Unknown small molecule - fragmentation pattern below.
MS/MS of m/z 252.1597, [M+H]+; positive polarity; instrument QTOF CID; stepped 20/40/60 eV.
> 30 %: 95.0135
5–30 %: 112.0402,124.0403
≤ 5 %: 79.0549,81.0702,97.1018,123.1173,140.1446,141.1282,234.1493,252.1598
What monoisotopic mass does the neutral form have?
251.1521
Parent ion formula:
C14H22NO3+
Identify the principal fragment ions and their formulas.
124.0403 C6H6NO2+, 123.1173 C9H15+, 112.0402 C5H6NO2+, 95.0135 C5H3O2+, 81.0702 C6H9+
Assignment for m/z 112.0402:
C5H6NO2+
What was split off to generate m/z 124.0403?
C8H16O
Best-fit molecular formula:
C14H21NO3
How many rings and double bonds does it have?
5
What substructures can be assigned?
amide, furan
Annotated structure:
CC(C)(C)C1OCCC1CNC(=O)c1ccco1
Record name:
N-{[(2S,3R)-2-tert-butyloxolan-3-yl]methyl}furan-2-carboxamide
